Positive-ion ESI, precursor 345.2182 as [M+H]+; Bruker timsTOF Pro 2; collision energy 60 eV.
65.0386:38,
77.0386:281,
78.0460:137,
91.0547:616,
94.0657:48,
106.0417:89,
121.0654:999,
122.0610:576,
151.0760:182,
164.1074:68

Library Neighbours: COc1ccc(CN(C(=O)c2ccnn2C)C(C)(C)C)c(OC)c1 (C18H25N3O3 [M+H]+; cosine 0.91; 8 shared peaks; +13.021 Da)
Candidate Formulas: C18H33O4P (-2.1 ppm), C20H28N2O3 (+2.7 ppm), C17H32ClF3O (+4.5 ppm), C14H29N6O2P (+5.7 ppm), C18H27F3N2O (+9.8 ppm); 27 CHNOPSFCl formulas within 10 ppm
Formula: C20H28N2O3
Precursor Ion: C20H29N2O3+
Fragments: 151.0760 C9H11O2+; 122.0610 C7H8NO+; 121.0654 C8H9O+; 91.0547 C7H7+; 77.0386 C6H5+
Diagnostic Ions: 121.0654 = methoxybenzyl, 91.0547 = benzyl/tropylium, 77.0386 = phenyl
Groups: amide; methoxy; benzene ring
Smiles: COc1ccc(CN(C)C(=O)c2cc(C)n(C(C)C)c2C)c(OC)c1
